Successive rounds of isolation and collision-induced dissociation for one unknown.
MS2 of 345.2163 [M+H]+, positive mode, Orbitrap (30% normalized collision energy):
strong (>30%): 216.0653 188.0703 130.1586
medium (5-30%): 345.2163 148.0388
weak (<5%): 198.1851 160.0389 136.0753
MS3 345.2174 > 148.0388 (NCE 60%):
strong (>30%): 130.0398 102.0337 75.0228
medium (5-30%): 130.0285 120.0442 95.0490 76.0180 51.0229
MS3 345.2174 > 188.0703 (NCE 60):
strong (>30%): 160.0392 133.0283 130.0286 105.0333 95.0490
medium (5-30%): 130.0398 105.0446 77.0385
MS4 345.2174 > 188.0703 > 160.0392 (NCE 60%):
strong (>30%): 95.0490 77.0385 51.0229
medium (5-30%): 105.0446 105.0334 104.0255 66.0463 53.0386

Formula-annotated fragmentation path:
C20H29N2O3+ -(C12H23NO)-> C8H6NO2+
C20H29N2O3+ -(C9H19NO)-> C11H10NO2+ -(C2H4)-> C9H6NO2+
Formula: C20H28N2O3
Smiles: CC(C)CN(CC(C)C)C(=O)CCCN1C(=O)c2ccccc2C1=O
